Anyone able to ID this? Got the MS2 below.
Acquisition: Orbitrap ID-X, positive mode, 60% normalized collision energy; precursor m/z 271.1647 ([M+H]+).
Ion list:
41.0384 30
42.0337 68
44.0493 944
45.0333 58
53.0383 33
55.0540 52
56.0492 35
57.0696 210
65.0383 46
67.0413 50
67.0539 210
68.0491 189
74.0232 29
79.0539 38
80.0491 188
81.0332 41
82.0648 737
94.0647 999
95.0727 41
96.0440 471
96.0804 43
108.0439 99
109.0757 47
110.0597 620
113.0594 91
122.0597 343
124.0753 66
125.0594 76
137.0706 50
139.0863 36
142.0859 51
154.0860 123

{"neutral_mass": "270.1580", "diagnostic_ions": "57.0696 = butyl cation", "formula": "C13H22N2O4", "smiles": "COC(=O)C1CNCC12CN(C(=O)OC(C)(C)C)C2"}
